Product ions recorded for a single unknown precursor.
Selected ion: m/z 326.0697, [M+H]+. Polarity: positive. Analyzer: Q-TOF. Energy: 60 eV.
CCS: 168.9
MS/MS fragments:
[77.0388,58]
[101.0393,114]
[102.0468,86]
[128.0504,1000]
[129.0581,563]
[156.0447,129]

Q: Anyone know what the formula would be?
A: C17H12ClN3O2
Q: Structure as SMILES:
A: NC(=O)c1cc(NC(=O)c2cccc3ncccc23)ccc1Cl
